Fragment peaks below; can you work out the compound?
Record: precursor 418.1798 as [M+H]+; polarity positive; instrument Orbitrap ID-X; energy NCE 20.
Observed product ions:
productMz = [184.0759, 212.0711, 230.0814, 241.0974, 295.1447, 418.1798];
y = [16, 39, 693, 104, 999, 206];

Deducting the [M+H]+ adduct from the precursor gives 418.1798 - 1.0073 = 417.1725 Da.
Searched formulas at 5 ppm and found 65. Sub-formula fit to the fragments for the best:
C21H27N3O4S +0.7 ppm, 100%
C20H25FN5O2P -1.1 ppm, 100%
C21H25ClFN5O -1.5 ppm, 100%
C20H25FN5O2P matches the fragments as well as C21H27N3O4S; still, the formula is C21H27N3O4S (+0.7 ppm, RDBE 10).
Explained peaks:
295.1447 C18H19N2O2+, loss of C3H9NO2S
241.0974 C14H13N2O2+, loss of C7H15NO2S
212.0711 C13H10NO2+, loss of C8H18N2O2S
Fragment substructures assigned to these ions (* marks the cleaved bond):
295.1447 *C1CCN(C(=O)c2nc(-c3ccccc3)oc2C2CC2)CC1
212.0711 *C(=O)c1nc(-c2ccccc2)oc1C1CC1
With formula C21H27N3O4S, the structure that explains the spectrum is CCS(=O)(=O)N(C)C1CCN(C(=O)c2nc(-c3ccccc3)oc2C2CC2)CC1.
